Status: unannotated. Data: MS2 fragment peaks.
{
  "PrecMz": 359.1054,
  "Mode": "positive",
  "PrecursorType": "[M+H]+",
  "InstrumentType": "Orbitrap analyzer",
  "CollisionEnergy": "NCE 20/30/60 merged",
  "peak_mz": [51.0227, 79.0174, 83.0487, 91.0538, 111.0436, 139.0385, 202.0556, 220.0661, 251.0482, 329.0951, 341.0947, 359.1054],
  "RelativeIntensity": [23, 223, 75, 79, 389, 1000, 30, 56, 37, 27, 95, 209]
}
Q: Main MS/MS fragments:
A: 139.0385 C7H7O3+, 111.0436 C6H7O2+, 79.0174 C5H3O+
Q: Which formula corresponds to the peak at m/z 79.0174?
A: C5H3O+
Q: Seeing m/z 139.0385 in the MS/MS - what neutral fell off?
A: C11H12N2OS
Q: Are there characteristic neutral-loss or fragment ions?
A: 91.0538 = benzyl/tropylium
Q: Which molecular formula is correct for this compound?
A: C18H18N2O4S
Q: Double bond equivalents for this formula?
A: 11
Q: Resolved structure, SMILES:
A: COC(=O)c1ccc(CSc2ncc(CO)n2Cc2ccccc2)o1
